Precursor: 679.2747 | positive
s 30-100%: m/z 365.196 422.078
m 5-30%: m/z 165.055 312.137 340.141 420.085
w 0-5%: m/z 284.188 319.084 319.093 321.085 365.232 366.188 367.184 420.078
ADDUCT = [2M+H]+
FORMULA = C17H17N5O3
SMILES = c1nnnn1-c1cc(NC(=O)c2cc(OC)ccc2OC)ccc1C
INSTRUMENT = Bruker timsTOF Pro 2
COLLISION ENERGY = 20 eV
CCS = 251.3
